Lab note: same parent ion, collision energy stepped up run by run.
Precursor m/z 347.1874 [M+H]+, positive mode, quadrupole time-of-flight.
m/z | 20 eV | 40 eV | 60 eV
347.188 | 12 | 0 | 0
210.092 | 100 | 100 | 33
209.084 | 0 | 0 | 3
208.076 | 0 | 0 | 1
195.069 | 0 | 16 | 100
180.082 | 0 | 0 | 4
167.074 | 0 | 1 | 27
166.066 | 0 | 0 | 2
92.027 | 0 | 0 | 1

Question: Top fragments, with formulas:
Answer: 210.092 C14H12NO+; 167.074 C12H9N+
Question: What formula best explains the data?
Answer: C21H22N4O
Question: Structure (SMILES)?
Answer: CN(c1ccccc1)c1ccccc1C(=O)NC1CCc2[nH]ncc2C1
Question: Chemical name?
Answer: 2-[methyl(phenyl)amino]-N-(4,5,6,7-tetrahydro-1H-indazol-5-yl)benzamide
